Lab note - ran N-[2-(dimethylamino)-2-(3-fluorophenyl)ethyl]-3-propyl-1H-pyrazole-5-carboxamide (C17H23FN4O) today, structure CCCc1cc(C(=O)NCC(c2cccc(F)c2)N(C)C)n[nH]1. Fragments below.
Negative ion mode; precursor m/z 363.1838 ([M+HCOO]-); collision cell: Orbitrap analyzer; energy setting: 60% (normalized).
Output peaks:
**tall (over 30%)** 41.9981, 44.9977
**medium (5 to 30%)** 152.0823, 109.0766, 81.0452
